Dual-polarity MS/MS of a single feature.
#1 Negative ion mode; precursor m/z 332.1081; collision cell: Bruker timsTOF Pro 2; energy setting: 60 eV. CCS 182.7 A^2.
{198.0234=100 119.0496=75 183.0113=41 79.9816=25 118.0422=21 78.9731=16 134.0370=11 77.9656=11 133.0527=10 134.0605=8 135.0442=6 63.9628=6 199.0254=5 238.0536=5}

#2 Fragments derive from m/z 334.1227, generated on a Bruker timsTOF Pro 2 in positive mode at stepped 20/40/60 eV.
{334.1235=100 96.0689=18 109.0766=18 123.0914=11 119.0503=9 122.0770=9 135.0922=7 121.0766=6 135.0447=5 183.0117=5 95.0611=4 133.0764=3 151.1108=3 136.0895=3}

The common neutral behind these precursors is 333.1154 from 332.1081 as [M-H]-, 333.1154 from 334.1227 as [M+H]+.
Q: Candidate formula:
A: C16H19N3O3S
Q: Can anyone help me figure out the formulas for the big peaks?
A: from the [M-H]- precursor, 198.0234 C8H8NO3S-, 183.0113 C8H7O3S-, 119.0496 C8H7O-, 79.9816 H2NO2S-, 78.9731 HNO2S-
Q: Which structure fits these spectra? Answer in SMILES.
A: Cc1cn2c(n1)CCC(NS(=O)(=O)c1ccc3c(c1)CCO3)C2
Q: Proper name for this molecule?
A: N-{2-methyl-5H,6H,7H,8H-imidazo[1,2-a]pyridin-6-yl}-2,3-dihydro-1-benzofuran-5-sulfonamide
